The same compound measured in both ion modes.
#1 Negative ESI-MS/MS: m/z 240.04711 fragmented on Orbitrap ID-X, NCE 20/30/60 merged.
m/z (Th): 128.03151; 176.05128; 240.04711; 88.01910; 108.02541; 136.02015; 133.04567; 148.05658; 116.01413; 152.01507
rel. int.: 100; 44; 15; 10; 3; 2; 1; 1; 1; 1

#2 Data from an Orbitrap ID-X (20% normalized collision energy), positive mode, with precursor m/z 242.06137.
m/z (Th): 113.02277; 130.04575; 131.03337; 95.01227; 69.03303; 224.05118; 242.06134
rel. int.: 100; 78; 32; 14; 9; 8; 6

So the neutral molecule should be 241.0544 from 240.04711 as [M-H]-; 241.0541 from 242.06137 as [M+H]+.
- From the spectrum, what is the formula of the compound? C11H9F2NO3
- Peak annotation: from the [M-H]- precursor, 176.05128 C10H7FNO-, 128.03151 C6H4F2N-, 108.02541 C6H3FN-, 88.01910 C6H2N-
- Deduced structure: O=C(O)C1(C(=O)Nc2c(F)cccc2F)CC1
